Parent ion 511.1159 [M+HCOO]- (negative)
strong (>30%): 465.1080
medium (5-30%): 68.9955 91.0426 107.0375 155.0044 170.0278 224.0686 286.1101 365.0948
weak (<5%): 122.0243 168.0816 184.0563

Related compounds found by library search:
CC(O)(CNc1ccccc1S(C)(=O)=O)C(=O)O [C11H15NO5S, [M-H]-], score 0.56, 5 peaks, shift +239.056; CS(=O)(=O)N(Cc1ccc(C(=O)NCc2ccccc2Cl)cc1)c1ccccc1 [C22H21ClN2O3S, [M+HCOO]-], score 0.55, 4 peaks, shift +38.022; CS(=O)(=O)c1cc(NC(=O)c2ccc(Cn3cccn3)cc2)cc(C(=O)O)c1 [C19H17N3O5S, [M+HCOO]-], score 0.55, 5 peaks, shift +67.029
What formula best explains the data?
C22H21F3N2O4S
Major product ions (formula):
465.1080 C22H20F3N2O4S-; 224.0686 C12H9F3N-; 170.0278 C7H8NO2S-; 168.0816 C12H10N-; 155.0044 C6H5NO2S-; 91.0426 C6H5N-; 68.9955 CF3-
Class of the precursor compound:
Benzenoids > Benzene and substituted derivatives > Anilides
Give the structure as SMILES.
Cc1c(C(=O)Nc2ccc(S(C)(=O)=O)cc2)cn(CCO)c1-c1ccccc1C(F)(F)F
Identify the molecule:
Esaxerenone
MS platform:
Orbitrap ID-X, MSn scans merged into one pseudo-MS2
Energy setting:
stepped or merged NCE 15/20/40/60
